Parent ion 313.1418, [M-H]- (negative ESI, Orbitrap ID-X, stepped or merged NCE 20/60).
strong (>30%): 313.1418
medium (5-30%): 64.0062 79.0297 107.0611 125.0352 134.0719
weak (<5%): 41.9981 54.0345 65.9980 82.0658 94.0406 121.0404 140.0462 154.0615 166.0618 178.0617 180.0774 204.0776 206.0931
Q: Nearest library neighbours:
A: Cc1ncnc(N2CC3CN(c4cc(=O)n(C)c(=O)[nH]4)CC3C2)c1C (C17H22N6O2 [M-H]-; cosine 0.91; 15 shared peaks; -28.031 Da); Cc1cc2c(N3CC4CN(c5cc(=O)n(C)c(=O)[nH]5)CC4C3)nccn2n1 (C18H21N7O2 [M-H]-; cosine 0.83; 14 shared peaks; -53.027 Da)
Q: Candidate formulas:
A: C15H18N6O2 (-0.2 ppm), C15H26N2OS2 (+1.3 ppm), C10H19ClN10 (+2.6 ppm), C10H18F4N6O (+4.0 ppm); 20 CHNOPSFCl formulas within 5 ppm
Q: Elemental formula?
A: C15H18N6O2
Q: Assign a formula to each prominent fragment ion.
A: 134.0719 C7H8N3-, 125.0352 C5H5N2O2-, 107.0611 C6H7N2-, 79.0297 C4H3N2-, 64.0062 C3N2-
Q: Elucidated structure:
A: Cn1c(=O)cc(N2CC3CN(c4ccncn4)CC3C2)[nH]c1=O
